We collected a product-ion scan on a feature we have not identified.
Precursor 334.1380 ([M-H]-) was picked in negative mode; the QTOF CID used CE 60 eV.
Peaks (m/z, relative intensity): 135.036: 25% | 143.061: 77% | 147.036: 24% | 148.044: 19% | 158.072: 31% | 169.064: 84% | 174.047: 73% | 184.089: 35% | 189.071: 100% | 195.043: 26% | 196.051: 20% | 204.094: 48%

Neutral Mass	335.1445
Formula	C17H19F2N3O2
Groups	amide, benzene ring, pyrazole, aryl fluoride
Smiles	Cc1cc(C)n(-c2ccc(NC(=O)C3(F)CCOCC3)cc2F)n1
Name	N-[4-(3,5-dimethyl-1H-pyrazol-1-yl)-3-fluorophenyl]-4-fluorooxane-4-carboxamide
